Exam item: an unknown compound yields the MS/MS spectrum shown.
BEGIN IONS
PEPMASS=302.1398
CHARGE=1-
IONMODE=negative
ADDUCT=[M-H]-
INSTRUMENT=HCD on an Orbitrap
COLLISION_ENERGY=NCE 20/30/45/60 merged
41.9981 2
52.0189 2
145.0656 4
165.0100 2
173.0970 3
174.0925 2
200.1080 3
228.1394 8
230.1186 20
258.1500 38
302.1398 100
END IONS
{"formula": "C17H21NO4", "groups": "carboxylic acid; amide; benzene ring", "smiles": "O=C(NC1(C(=O)O)CCOCC1)c1ccc(C2CCC2)cc1"}
